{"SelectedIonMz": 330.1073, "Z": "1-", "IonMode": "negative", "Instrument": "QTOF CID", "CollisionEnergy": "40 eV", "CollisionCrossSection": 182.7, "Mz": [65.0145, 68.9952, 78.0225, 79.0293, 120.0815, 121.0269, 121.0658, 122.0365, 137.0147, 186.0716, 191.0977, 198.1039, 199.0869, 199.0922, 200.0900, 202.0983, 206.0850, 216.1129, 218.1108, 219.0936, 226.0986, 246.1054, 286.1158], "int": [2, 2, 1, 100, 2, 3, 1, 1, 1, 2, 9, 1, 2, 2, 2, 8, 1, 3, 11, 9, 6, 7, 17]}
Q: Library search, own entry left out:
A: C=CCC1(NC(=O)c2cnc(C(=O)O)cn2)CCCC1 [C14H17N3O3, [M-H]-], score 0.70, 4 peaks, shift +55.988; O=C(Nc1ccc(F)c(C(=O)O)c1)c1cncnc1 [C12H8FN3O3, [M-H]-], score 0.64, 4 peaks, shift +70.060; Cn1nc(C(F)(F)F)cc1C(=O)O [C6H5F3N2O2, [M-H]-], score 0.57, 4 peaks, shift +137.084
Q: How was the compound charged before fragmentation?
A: [M-H]-
Q: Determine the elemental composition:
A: C14H16F3N3O3
Q: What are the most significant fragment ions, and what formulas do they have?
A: 286.1158 C13H15F3N3O-, 226.0986 C13H12N3O-, 202.0983 C11H12N3O-, 79.0293 C4H3N2-
Q: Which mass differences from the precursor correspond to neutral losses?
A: CO2 (carbon dioxide) to 286.1158
Q: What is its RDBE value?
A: 7
Q: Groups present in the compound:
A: carboxylic acid; amide; trifluoromethyl
Q: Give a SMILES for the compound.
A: O=C(O)c1cnc(C(=O)NC(C2CCCCC2)C(F)(F)F)cn1
